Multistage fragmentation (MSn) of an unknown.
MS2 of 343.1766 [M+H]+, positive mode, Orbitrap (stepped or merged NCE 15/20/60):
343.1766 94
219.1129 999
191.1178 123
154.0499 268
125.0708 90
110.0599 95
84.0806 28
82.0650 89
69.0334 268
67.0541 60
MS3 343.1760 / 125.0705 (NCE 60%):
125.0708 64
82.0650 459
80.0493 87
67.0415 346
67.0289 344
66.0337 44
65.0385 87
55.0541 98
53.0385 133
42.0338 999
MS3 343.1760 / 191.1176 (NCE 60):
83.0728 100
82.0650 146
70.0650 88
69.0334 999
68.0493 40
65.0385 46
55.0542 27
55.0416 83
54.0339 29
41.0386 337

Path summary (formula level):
C18H23N4O3+, minus C12H14N2O2 gives C6H9N2O+
C18H23N4O3+, minus C7H8N2O2 gives C11H15N2O+
Formula	C18H22N4O3
Smiles	Cc1cc(C)nc(OC2CCCN(C(=O)c3cc(C4CC4)on3)C2)n1
